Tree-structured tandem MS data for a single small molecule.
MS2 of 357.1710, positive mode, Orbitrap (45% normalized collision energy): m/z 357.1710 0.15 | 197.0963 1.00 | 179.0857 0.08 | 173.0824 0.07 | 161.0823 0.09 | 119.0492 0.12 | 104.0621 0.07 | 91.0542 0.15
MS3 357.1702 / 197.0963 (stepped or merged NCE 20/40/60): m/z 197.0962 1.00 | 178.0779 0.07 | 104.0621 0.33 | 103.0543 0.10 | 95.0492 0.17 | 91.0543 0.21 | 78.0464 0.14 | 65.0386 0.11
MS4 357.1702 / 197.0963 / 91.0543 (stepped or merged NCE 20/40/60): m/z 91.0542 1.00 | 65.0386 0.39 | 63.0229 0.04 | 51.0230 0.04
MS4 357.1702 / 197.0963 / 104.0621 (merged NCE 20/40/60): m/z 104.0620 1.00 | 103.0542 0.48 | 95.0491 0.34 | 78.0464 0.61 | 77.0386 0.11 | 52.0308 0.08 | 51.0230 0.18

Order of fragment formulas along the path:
C22H21N4O+, minus C8H8N4 gives C14H13O+, minus C7H6O gives C7H7+
C22H21N4O+, minus C8H8N4 gives C14H13O+, minus C6H5O gives C8H8+
{"adduct": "[M+H]+", "formula": "C22H20N4O", "smiles": "Nc1ccc2ncnc(NCCc3ccc(Oc4ccccc4)cc3)c2c1"}
